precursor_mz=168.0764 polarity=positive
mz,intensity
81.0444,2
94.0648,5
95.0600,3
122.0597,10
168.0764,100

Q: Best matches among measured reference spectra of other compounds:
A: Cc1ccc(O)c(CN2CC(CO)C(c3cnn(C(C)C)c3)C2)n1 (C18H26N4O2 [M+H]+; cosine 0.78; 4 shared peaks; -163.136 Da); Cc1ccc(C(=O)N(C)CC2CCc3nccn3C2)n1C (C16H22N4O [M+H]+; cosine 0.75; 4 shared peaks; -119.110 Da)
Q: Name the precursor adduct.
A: [M+H]+
Q: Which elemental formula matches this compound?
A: C7H9N3O2
Q: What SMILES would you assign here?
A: CN(C)c1ccc(C(=O)O)nn1
Q: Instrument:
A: Orbitrap ID-X
Q: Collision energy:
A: 20% (normalized)
